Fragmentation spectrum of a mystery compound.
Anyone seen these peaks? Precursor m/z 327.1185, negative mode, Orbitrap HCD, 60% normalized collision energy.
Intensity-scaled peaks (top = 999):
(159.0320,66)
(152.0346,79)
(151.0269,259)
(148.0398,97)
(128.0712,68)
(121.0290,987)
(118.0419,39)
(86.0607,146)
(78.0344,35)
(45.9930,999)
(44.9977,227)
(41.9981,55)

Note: [M+HCOO]- assumed; M = 327.1185 - 44.9982 = 282.1203 Da.
10 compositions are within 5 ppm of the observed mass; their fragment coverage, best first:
C14H19FN2OS +0.3 ppm, 100%
C13H18N2O5 -4.5 ppm, 100%
C17H18N2S +4.4 ppm, 89%
C9H14F4N6 -4.6 ppm, 86%
Tied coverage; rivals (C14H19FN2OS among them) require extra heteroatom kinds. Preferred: C13H18N2O5, -4.5 ppm, RDBE 6.
Sub-formulas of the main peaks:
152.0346 C7H6NO3-, loss of C7H13NO4
151.0269 C7H5NO3-, loss of C7H14NO4
148.0398 C8H6NO2-, loss of C6H13NO5
128.0712 C6H10NO2-, loss of C8H9NO5
121.0290 C7H5O2-, loss of C7H14N2O5
86.0607 C4H8NO-, loss of C10H11NO6
45.9930 NO2-, loss of C14H19NO5
The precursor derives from Corynecin III (C13H18N2O5), SMILES CC(C)C(=O)NC(CO)C(O)c1ccc([N+](=O)[O-])cc1.
Which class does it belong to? Benzenoids > Benzene and substituted derivatives
